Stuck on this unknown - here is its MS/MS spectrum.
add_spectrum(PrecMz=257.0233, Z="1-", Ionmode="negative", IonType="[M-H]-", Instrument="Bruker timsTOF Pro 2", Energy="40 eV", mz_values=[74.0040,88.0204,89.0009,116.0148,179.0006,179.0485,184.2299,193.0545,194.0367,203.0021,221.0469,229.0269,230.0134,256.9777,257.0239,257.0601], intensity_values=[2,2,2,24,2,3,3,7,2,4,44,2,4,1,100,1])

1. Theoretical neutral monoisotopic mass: 258.0308
2. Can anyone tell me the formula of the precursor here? C12H6ClN4O-
3. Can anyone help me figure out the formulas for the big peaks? 221.0469 C12H5N4O-
4. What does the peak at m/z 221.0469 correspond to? C12H5N4O-
5. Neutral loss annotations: ClH (hydrogen chloride) to 221.0469
6. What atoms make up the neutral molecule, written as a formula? C12H7ClN4O
7. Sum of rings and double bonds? 11
8. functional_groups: benzene ring; pyrimidine; aryl chloride
9. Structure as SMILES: O=c1[nH]c(-c2ccncn2)nc2ccc(Cl)cc12
